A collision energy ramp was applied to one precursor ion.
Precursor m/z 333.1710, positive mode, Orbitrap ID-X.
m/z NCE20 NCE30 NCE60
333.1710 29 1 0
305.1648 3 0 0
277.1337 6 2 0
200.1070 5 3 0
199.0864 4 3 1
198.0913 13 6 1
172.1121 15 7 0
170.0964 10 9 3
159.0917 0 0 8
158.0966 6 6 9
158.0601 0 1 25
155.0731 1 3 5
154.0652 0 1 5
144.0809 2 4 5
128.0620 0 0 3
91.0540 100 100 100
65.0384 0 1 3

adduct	[M+H]+
fragments	91.0540 C7H7+
formula	C20H20N4O
smiles	Cc1ccc(-n2nnc(C(=O)NCc3ccccc3)c2C2CC2)cc1
